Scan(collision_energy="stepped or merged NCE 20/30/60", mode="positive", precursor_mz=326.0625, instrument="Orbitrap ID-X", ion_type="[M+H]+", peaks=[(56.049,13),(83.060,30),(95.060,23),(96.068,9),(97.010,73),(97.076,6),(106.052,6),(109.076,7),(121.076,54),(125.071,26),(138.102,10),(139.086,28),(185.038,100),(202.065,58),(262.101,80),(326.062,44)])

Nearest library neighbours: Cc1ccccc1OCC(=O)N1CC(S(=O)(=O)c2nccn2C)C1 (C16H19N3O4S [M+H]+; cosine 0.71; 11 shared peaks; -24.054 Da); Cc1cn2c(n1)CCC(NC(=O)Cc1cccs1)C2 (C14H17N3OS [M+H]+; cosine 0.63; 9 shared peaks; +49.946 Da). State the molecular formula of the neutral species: C13H15N3O3S2. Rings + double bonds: 8. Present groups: amide, sulfone, thiophene, imidazole. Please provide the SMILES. c1(CC(=O)N2CC(S(=O)(=O)c3nccn3C)C2)ccsc1.
